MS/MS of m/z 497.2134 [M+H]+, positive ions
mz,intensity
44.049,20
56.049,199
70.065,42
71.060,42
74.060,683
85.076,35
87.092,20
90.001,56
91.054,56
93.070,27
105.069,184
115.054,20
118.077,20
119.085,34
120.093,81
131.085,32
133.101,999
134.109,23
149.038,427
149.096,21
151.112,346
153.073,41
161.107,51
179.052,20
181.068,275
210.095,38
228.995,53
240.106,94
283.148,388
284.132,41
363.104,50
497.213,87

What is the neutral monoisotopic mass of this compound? 496.2066
Candidate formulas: C24H36N2O5S2 (-0.9 ppm), C18H35F3N2O8S (-1.0 ppm), C21H34F6O4S (-4.2 ppm); 159 CHNOPSFCl formulas within 5 ppm
What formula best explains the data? C24H36N2O5S2
Ion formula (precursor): C24H37N2O5S2+
Which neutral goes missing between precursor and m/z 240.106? C12H19NO3S
Functional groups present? alcohol, sulfonamide, benzene ring
Structural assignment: Cc1cc(C)c(C)c(S(=O)(=O)NCCN(CCO)S(=O)(=O)c2c(C)c(C)cc(C)c2C)c1C
Which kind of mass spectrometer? Orbitrap ID-X
Energy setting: merged NCE 20/30/60
